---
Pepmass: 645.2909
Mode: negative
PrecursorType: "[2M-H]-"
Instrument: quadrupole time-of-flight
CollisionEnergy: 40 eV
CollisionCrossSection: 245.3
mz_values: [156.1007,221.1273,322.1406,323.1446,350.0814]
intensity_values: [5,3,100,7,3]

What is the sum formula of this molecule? C15H21N3O5. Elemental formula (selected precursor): C30H41N6O10-. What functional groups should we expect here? carboxylic acid, amide, piperidine, pyrimidine. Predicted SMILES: c1cc(=O)n(C)c(=O)n1CC(=O)N1CCCC(CCC(=O)O)C1.
